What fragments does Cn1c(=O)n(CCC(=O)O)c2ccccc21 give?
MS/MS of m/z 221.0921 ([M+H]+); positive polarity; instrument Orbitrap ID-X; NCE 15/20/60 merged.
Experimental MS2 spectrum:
55.0176 = 0.072 [C3H3O+], 65.0383 = 0.040, 92.0492 = 0.284, 133.0759 = 0.558 [C8H9N2+], 149.0709 = 0.064 [C8H9N2O+], 161.0710 = 1.000 [C9H9N2O+], 203.0816 = 0.927 [C11H11N2O2+], 221.0923 = 0.278 [C11H13N2O3+]
